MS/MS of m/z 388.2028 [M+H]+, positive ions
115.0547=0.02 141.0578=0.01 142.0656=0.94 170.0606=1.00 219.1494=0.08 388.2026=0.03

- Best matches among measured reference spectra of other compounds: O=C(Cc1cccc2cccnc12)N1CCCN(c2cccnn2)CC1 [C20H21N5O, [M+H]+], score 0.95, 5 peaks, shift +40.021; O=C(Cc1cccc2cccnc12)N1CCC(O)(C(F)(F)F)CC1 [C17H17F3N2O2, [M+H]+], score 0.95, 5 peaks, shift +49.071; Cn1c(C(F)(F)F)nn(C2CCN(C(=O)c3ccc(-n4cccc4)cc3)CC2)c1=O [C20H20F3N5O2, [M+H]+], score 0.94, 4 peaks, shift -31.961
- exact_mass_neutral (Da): 387.1947
- Formulas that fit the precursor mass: C18H30ClF4NO (+0.8 ppm), C24H25N3O2 (+2.2 ppm), C16H29F4N3OS (-3.2 ppm), C19H26ClN7 (+4.4 ppm); 71 CHNOPSFCl formulas within 10 ppm
- Determine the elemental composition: C24H25N3O2
- Main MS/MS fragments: 219.1494 C13H19N2O+, 170.0606 C11H8NO+, 142.0656 C10H8N+
- Mass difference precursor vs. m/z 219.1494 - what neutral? C11H7NO
- Does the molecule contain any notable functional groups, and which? amide; benzene ring; pyridine; piperidine
- Which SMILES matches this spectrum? O=C(NCC1CCCN(C(=O)Cc2cccc3cccnc23)C1)c1ccccc1
- Which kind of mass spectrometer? Bruker timsTOF Pro 2
- Which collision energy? 20/40/60 eV combined
- Collision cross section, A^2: 187.4
